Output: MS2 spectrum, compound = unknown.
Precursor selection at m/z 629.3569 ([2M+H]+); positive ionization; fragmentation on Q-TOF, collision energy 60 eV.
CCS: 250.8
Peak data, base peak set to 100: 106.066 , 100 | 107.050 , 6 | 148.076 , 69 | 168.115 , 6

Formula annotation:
C17H22N4O2
Structure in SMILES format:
CC(=O)Nc1ccc(CNc2nnc(C3CCCCC3)o2)cc1
